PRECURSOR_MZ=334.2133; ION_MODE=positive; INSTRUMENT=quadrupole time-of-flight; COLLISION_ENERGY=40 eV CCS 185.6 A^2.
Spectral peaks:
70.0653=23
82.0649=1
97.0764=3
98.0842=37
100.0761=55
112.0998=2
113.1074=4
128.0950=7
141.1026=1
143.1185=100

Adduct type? [M+H]+. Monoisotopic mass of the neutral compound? 333.2052. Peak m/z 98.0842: C5H10N2+. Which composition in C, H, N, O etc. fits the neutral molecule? C18H27N3O3. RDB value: 7. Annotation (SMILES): OCCN1CCN(CC(=O)N2CCCc3cc(OC)ccc32)CC1.
